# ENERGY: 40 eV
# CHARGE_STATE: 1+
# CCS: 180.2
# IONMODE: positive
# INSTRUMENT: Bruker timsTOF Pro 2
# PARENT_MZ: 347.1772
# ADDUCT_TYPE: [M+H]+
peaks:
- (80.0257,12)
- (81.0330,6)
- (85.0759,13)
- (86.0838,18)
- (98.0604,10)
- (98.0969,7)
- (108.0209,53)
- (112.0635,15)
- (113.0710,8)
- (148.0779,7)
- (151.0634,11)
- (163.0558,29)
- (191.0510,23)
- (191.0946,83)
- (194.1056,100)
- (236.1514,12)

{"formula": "C19H23FN2O3", "fragments": "191.0946 C11H13NO2+; 163.0558 C10H8FO+; 108.0209 C6H4O2+", "smiles": "CC1CN(C(=O)c2ccc(COc3ccccc3F)o2)CC1N(C)C", "name": "1-{5-[(2-fluorophenoxy)methyl]furan-2-carbonyl}-N,N,4-trimethylpyrrolidin-3-amine"}
